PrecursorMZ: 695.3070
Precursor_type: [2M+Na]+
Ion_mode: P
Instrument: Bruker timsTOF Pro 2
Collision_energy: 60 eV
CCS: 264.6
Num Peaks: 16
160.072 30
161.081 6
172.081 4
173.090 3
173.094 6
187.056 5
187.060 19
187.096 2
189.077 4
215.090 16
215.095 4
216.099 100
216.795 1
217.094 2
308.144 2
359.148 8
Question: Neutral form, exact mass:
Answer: 336.1586
Question: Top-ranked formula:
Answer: C19H20N4O2
Question: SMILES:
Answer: CC(Oc1cccc2ccccc12)C(=O)Nc1nnc2n1CCCC2
